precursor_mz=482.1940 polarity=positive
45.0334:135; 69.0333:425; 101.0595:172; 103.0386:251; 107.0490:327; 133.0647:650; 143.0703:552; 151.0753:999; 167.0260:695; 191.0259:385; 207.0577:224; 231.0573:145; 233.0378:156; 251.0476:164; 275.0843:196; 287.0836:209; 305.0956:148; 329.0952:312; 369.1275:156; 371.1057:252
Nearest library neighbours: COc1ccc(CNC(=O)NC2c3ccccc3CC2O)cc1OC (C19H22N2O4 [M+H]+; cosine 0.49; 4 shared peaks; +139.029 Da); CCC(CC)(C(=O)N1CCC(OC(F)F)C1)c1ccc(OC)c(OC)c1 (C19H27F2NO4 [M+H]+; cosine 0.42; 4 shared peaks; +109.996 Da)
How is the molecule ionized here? [M+NH4]+
Molecular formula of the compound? C24H29ClO7
Marker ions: 107.0490 = hydroxybenzyl
Hydrogen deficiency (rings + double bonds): 10
Assign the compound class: Benzenoids > Benzene and substituted derivatives
Report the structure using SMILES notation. O(CCOc1ccc(Cc2cc(C3OC(CO)C(O)C(O)C3O)ccc2Cl)cc1)C1CC1
Which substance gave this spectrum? Bexagliflozin
Which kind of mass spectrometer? Orbitrap ID-X
Energy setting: 15% (normalized)
